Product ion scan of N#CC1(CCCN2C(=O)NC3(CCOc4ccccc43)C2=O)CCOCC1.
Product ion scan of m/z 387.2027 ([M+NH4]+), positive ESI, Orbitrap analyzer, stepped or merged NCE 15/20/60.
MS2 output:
TALL [>30%]: 79.0539, 95.0489, 107.0489, 131.0490, 370.1758. MEDIUM [5-30%]: 77.0383, 95.0853, 103.0539, 105.0445, 107.0853, 148.0757, 159.0440.
